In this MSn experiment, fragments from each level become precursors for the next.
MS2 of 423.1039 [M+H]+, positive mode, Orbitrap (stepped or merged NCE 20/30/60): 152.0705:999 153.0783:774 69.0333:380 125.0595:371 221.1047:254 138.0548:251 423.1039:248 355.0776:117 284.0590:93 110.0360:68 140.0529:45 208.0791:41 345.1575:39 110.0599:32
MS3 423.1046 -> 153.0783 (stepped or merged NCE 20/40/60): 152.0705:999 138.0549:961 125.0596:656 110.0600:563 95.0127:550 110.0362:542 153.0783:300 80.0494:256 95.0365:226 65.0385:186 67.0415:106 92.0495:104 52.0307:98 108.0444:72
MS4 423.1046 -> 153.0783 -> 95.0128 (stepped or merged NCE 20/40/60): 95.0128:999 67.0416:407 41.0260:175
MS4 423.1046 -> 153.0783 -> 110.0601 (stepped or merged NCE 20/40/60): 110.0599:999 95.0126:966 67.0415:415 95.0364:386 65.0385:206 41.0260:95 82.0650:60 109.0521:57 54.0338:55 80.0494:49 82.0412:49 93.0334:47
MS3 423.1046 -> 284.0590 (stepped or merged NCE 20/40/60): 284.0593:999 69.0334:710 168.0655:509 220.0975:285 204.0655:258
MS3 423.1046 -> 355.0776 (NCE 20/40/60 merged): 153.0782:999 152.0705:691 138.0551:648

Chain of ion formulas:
C19H23N2O5S2+ -(C11H12NO3S2)-> C8H11NO2+ -(C2H3O)-> C6H8NO+
C19H23N2O5S2+ -(C4H4O)-> C15H19N2O4S2+
Formula	C19H22N2O5S2
Smiles	COc1ccc(NS(=O)(=O)c2cc3c(s2)CCN(C(=O)C2CC2)C3)cc1OC
Name	5-CYCLOPROPANECARBONYL-N-(3,4-DIMETHOXYPHENYL)-4H,5H,6H,7H-THIENO[3,2-C]PYRIDINE-2-SULFONAMIDE
